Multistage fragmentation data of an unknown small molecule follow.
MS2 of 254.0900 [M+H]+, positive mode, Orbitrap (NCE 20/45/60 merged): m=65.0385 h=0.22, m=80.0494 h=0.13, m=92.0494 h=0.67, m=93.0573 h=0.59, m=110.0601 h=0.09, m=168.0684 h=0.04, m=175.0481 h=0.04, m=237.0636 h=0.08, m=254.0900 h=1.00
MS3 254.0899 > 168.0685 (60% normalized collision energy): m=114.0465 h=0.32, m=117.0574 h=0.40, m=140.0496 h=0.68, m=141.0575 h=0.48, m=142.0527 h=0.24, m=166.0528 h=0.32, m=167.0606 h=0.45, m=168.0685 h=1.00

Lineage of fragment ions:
C12H11F3N3+ -(CH3F3N)-> C11H8N2+
{"formula": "C12H10F3N3", "smiles": "FC(F)(F)c1ccnc(NCc2cccnc2)c1"}
